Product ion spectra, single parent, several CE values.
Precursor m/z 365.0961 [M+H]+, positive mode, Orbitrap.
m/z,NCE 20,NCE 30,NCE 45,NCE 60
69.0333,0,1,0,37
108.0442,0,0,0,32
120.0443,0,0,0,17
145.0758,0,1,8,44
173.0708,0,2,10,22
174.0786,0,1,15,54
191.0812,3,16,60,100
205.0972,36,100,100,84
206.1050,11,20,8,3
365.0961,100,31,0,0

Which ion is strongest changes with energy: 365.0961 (C17H18FN2O4S+) at the low end, 191.0812 (C10H11N2O2+) at the high end.
- Peak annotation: 206.1050 C11H14N2O2+; 205.0972 C11H13N2O2+; 191.0812 C10H11N2O2+; 174.0786 C10H10N2O+; 173.0708 C10H9N2O+; 145.0758 C9H9N2+; 120.0443 C7H6NO+; 69.0333 C4H5O+
- Which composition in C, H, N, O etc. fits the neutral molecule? C17H17FN2O4S
- What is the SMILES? COc1ccc(NS(=O)(=O)c2ccccc2F)cc1N1CCCC1=O
